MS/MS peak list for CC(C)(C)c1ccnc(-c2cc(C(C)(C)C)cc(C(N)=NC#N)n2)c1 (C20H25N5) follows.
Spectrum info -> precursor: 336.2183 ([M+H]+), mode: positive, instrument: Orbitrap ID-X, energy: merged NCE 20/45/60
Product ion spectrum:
226.159 32
251.154 28 C17H19N2+
252.162 82 C17H20N2+
264.150 137
267.186 211 C18H23N2+
278.166 64 C18H20N3+
279.173 219 C18H21N3+
294.197 990 C19H24N3+
336.218 999 C20H26N5+
